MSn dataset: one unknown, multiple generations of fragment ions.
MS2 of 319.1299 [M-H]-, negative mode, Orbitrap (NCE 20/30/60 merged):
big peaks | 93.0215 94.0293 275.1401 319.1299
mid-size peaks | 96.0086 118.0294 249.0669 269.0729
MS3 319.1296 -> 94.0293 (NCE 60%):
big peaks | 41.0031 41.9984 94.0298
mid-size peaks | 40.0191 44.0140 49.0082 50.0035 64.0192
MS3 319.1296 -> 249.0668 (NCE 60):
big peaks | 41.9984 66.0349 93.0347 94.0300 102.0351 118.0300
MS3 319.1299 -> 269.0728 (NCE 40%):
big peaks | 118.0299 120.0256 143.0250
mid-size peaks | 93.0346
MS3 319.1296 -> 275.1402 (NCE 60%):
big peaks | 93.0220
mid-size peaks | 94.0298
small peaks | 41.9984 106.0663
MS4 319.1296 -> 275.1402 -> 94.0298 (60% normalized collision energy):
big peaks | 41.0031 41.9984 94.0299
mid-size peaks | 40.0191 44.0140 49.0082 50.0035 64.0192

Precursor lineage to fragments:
C16H19N2O5- -(C11H15NO4)-> C5H4NO-
C16H19N2O5- -(CO2)-> C15H19N2O3- -(C10H15NO2)-> C5H4NO-
What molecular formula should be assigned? C16H20N2O5
Output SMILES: O=C(O)C1CCCN(C(=O)c2ccnc(OC3CCOC3)c2)C1
